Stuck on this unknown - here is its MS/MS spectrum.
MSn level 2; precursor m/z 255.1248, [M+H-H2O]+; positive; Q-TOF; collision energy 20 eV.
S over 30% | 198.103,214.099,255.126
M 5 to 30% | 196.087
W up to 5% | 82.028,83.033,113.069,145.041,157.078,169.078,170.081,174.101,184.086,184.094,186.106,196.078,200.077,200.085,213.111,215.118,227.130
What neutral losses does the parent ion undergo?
CO (carbon monoxide) to 227.130; C2H3N (acetonitrile) to 214.099
Which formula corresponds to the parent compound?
C14H16N4O2
Propose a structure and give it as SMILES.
CC(=O)NCC(=O)Nc1ccccc1-n1nccc1C
Name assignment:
2-acetamido-N-[2-(5-methyl-1H-pyrazol-1-yl)phenyl]acetamide
